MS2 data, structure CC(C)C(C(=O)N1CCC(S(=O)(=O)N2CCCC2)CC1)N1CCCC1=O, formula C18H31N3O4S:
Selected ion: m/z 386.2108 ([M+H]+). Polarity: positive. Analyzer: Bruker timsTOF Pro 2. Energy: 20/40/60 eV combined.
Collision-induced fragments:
86.060 -> 84 C4H8NO+
98.060 -> 50 C5H8NO+
140.108 -> 999 C8H14NO+
168.102 -> 366 C9H14NO2+
386.211 -> 35 C18H32N3O4S+
